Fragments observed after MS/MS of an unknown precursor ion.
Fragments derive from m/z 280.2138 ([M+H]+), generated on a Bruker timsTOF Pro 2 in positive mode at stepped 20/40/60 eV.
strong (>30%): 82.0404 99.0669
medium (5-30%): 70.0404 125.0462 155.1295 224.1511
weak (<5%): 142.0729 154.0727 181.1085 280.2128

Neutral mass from [M+H]+: 280.2138 - 1.0073 = 279.2065 Da.
Candidates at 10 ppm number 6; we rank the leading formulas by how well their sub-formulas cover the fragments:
C14H25N5O +2.2 ppm, 100%
C11H26FN5O2 -1.9 ppm, 0%
C13H29NO5 +7.0 ppm, 0%
Only C14H25N5O explains m/z 142.0729, assigning it to C4H8N5O+; C13H29NO5 does not.
Most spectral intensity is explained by C14H25N5O; it sits at +2.2 ppm with RDBE 5.
My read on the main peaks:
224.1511 C10H18N5O+, loss of butene (C4H8)
181.1085 C8H13N4O+, loss of C6H13N
155.1295 C7H15N4+, loss of C7H11NO
125.0462 C4H5N4O+, loss of C10H21N
99.0669 C3H7N4+, loss of C11H19NO
82.0404 C3H4N3+, loss of C11H22N2O
70.0404 C2H4N3+, loss of C12H22N2O
Spectrum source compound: CC1(CCNC(=O)NCc2ncnn2C(C)(C)C)CC1, C14H25N5O.
